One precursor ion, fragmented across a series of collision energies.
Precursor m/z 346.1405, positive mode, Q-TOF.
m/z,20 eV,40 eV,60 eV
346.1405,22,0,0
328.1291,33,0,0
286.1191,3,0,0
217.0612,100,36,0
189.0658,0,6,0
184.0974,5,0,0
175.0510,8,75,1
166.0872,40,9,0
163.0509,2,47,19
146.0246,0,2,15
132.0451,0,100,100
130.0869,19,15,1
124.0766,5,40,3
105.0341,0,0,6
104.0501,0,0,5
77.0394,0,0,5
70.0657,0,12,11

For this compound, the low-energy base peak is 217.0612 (C11H9N2O3+) and the high-energy base peak is 132.0451 (C8H6NO+).
How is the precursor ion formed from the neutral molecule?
[M+H]+
What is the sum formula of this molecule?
C17H19N3O5
Propose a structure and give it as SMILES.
O=C(O)CC1CCCN1C(=O)CCn1c(=O)[nH]c(=O)c2ccccc21
